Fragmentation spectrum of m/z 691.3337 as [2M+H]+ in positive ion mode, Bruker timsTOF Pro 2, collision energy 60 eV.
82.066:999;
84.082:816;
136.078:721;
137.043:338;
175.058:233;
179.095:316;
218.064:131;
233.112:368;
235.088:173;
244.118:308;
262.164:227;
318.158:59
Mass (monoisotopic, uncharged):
345.1623
Deduce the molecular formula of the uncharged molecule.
C17H23N5OS
Which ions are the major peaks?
137.043 C8H9S+, 84.082 C5H10N+, 82.066 C5H8N+
Characteristic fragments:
84.082 = tetrahydropyridinium (piperidine type)
Exam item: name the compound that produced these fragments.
4-{5-methyl-4-[2-(thiophen-2-yl)pyrrolidine-1-carbonyl]-1H-1,2,3-triazol-1-yl}piperidine
SMILES:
Cc1c(C(=O)N2CCCC2c2cccs2)nnn1C1CCNCC1
